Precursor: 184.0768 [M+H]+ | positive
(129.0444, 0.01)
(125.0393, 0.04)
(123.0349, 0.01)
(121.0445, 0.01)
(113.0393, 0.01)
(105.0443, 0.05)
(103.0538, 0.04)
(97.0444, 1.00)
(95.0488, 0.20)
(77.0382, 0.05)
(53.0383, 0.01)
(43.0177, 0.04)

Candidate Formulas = C9H10FNO2 (-0.2 ppm), C4H11ClFN5 (+4.5 ppm)
Formula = C9H10FNO2
Rdbe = 5
Smiles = NC(CC(=O)O)c1cccc(F)c1
Instrument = Orbitrap ID-X
Collision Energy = 60% (normalized)
